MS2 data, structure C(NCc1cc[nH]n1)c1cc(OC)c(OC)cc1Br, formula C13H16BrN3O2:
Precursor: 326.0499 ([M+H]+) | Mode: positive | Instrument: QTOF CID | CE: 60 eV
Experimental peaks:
[
m/z=77.0392; h=215; label=C6H5+
m/z=78.0468; h=84
m/z=79.0548; h=130
m/z=89.0391; h=147; label=C7H5+
m/z=105.0339; h=74; label=C7H5O+
m/z=106.0420; h=70
m/z=107.0498; h=500; label=C7H7O+
m/z=135.0452; h=134; label=C8H7O2+
m/z=142.9494; h=92
m/z=150.0674; h=72
m/z=167.9573; h=110; label=C7H5Br+
m/z=168.9647; h=83; label=C7H6Br+
m/z=182.9443; h=134; label=C7H4BrO+
m/z=183.9521; h=176
m/z=184.9601; h=999; label=C7H6BrO+
m/z=212.9553; h=237; label=C8H6BrO2+
m/z=213.9629; h=86
m/z=228.9864; h=271; label=C9H10BrO2+
]
CCS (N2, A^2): 167.6
